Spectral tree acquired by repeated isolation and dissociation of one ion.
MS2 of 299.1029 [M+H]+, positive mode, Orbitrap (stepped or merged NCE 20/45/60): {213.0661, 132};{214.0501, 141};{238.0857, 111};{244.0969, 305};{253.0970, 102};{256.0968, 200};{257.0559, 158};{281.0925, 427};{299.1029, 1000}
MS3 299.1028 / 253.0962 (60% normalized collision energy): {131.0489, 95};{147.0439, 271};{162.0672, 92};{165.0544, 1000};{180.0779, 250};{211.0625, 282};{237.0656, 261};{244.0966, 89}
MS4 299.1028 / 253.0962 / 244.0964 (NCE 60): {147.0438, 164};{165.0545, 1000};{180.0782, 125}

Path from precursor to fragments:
C16H15N2O4+, minus CH2O2 gives C15H13N2O2+
{"formula": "C16H14N2O4", "smiles": "CC(C)c1ccc2oc3nc(N)c(C(=O)O)cc3c(=O)c2c1", "name": "amlexanox"}
